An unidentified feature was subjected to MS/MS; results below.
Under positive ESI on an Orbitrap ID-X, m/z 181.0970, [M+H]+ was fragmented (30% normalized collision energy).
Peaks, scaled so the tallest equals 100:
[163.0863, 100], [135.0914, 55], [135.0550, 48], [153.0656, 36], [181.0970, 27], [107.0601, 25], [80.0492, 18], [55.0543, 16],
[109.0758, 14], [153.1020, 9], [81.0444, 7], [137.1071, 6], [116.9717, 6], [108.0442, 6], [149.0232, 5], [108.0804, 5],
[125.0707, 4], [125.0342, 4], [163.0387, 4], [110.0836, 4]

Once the [M+H]+ adduct is accounted for, M = 181.0970 - 1.0073 = 180.0897 Da.
2 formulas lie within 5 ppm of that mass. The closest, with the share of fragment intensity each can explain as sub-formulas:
C9H12N2O2 -0.9 ppm, 96%
C4H13ClN6 +3.9 ppm, 4%
Annotation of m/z 163.0863 as C9H11N2O+ requires C9H12N2O2; C4H13ClN6 cannot supply it.
On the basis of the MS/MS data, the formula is C9H12N2O2 (-0.9 ppm; 5 rings and double bonds).
Fragment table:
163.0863 C9H11N2O+, loss of water (H2O)
153.0656 C7H9N2O2+, loss of ethylene (C2H4)
135.0914 C8H11N2+, loss of formic acid (or H2O + CO) (CH2O2)
135.0550 C7H7N2O+, loss of C2H6O
107.0601 C6H7N2+, loss of C3H6O2
Bond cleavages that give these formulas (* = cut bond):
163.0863 *C(=O)c1cn(CC)nc1C1CC1
153.0656 *n1cc(C(=O)O)c(C2CC2)n1
135.0914 *c1cn(CC)nc1C1CC1
135.0550 *C(=O)c1cn(*)nc1C1CC1
The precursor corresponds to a C9H12N2O2 species with structure CCn1cc(C(=O)O)c(C2CC2)n1.
